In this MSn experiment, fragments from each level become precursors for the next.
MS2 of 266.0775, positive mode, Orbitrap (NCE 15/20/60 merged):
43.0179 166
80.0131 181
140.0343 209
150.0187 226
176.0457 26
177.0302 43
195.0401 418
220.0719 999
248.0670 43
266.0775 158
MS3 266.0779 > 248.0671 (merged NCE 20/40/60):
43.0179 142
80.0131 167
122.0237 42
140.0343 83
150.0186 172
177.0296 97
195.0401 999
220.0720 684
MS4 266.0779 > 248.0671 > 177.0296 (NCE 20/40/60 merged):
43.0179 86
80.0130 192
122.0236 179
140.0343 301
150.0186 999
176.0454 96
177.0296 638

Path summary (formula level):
C11H12N3O5+ -(H2O)-> C11H10N3O4+ -(C3H5NO)-> C8H5N2O3+
1. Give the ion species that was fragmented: [M+H]+
2. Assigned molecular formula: C11H11N3O5
3. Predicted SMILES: Cc1oc2nc[nH]c(=O)c2c1C(=O)NC(C)C(=O)O
